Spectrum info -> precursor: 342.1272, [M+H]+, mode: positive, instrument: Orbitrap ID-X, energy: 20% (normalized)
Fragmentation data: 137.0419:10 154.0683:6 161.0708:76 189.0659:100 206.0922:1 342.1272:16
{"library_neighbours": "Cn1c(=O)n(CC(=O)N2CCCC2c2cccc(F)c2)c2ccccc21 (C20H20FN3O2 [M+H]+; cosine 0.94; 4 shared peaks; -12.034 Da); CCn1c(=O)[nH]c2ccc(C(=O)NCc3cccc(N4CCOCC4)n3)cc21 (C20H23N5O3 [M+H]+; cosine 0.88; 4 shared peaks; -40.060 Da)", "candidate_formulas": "C18H19N3O2S (+0.4 ppm), C16H13F2N7 (-0.4 ppm), C11H19N9S2 (-1.6 ppm), C13H20ClN7S (+2.9 ppm); 34 CHNOPSFCl formulas within 5 ppm", "formula": "C18H19N3O2S", "fragments": "189.0659 C10H9N2O2+, 161.0708 C9H9N2O+, 154.0683 C8H12NS+, 137.0419 C8H9S+", "smiles": "Cn1c(=O)n(CC(=O)N2CCCC2c2ccsc2)c2ccccc21"}
